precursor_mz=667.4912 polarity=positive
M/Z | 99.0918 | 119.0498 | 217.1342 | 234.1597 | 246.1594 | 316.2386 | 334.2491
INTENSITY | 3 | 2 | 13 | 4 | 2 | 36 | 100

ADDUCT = [2M+H]+
FORMULA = C19H31N3O2
PRECURSOR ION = C38H63N6O4+
SMILES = CC(C)C(C)(O)CNC(=O)c1cccc(CN2CCN(C)CC2)c1
INSTRUMENT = Bruker timsTOF Pro 2
COLLISION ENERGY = stepped 20/40/60 eV
CCS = 260.4
